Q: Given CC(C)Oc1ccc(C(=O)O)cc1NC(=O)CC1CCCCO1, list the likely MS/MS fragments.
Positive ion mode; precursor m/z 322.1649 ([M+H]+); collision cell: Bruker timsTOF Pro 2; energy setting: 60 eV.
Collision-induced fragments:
Big peaks (over 30%): 80.0501 [C5H6N+] 85.0653 [C5H9O+] 108.0448 [C6H6NO+] 136.0398 [C7H6NO2+]
Mid-size peaks (5 to 30%): 67.0548 [C5H7+] 96.0454 [C5H6NO+] 124.0396 [C6H6NO2+] 154.0505 [C7H8NO3+]
Collision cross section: 261.2
